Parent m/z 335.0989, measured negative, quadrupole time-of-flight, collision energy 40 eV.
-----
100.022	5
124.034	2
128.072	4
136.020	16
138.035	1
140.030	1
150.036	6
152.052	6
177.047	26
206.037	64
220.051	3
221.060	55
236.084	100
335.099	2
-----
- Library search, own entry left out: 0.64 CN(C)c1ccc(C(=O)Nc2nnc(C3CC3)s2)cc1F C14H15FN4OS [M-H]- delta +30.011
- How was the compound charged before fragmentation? [M-H]-
- Mass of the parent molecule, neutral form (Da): 336.1056
- Possible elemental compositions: C16H21N2O2PS (+0.1 ppm), C15H17FN4O2S (+1.6 ppm), C12H21N2O7P (-7.3 ppm), C7H16ClF3N8O2 (+7.4 ppm), C18H19F2O2P (-8.6 ppm); 84 CHNOPSFCl formulas within 10 ppm
- Molecular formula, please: C15H17FN4O2S
- What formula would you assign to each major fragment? 177.047 C9H6FN2O-, 152.052 C8H7FNO-, 150.036 C8H5FNO-
- how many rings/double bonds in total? 9
- Enter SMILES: COc1ccc(CN(C)C(=O)Nc2nnc(C3CC3)s2)cc1F
